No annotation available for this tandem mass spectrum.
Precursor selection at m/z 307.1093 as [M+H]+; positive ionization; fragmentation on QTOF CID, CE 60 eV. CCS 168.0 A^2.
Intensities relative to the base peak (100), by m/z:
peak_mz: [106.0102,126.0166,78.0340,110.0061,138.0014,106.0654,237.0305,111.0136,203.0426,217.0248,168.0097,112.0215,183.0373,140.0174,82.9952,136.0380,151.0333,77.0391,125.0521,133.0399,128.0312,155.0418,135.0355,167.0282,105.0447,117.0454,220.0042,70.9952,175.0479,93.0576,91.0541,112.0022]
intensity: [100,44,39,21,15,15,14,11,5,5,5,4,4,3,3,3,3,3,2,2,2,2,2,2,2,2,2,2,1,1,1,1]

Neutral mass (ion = [M+H]+): 307.1093 - 1.0073 = 306.1020 Da.
Formula: C13H17F3N2OS, +2.1 ppm, RDBE 5 (one of 54 candidates at 10 ppm).
Top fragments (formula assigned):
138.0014 C6H4NOS+, loss of C7H14F3N
126.0166 C3H3F3NO+, loss of C10H15NS
110.0061 C5H4NS+, loss of C8H14F3NO
106.0102 C3H2F2NO+, loss of C10H16FNS
78.0340 C5H4N+, loss of C8H14F3NOS
Fragment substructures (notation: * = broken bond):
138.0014 *Sc1ccc(C(*)=O)cn1
126.0166 *C(=O)N(*)CC(F)(F)F
110.0061 *Sc1ccc(*)cn1
78.0340 *c1ccc(*)nc1
Answer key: 6-(ethylsulfanyl)-N-(propan-2-yl)-N-(2,2,2-trifluoroethyl)pyridine-3-carboxamide (C13H17F3N2OS); SMILES CCSc1ccc(C(=O)N(CC(F)(F)F)C(C)C)cn1
